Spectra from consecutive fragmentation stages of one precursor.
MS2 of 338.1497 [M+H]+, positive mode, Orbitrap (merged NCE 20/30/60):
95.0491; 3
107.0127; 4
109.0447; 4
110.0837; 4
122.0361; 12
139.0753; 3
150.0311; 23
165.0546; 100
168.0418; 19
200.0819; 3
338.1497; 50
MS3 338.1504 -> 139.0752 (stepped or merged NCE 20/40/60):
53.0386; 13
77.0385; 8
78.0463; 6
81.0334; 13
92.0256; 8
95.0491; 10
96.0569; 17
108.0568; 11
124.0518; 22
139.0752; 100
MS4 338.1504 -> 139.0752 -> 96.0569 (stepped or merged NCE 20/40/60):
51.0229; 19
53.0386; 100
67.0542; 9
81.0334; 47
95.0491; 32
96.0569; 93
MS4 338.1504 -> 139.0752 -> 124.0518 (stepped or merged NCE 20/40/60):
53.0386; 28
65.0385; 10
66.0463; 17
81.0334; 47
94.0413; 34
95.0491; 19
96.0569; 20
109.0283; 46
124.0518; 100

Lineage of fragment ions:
C19H20N3O3+ -(C11H9N3O)-> C8H11O2+ -(C2H3O)-> C6H8O+
C19H20N3O3+ -(C11H9N3O)-> C8H11O2+ -(CH3)-> C7H8O2+
1. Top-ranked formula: C19H19N3O3
2. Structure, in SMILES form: COc1cccc(OC)c1C(=O)Nc1cnn(-c2ccccc2)c1C
